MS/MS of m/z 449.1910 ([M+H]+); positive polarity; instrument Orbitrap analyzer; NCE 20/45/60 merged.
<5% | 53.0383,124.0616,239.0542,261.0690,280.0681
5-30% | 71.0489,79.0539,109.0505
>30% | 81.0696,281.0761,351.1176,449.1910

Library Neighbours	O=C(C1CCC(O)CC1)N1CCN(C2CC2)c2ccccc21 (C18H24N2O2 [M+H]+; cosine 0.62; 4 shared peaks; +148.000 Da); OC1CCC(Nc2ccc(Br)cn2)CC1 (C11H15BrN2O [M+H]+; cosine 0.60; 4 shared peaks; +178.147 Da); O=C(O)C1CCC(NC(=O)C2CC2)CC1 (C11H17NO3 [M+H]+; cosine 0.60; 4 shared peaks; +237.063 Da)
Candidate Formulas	C16H29FN8O2S2 (-0.4 ppm), C21H23F3N6O2 (+0.6 ppm), C16H34Cl2N4O6 (-4.1 ppm), C14H34FN6O3PS2 (-4.1 ppm), C16H32ClF2N4O4P (+4.3 ppm); 101 CHNOPSFCl formulas within 5 ppm
Formula	C21H23F3N6O2
Precursor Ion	C21H24F3N6O2+
Class	Imidazopyrimidines / Purines and purine derivatives
Name	Tanzisertib
Smiles	OC1CCC(Nc2ncc3nc(Nc4c(F)cc(F)cc4F)n(C4CCOC4)c3n2)CC1
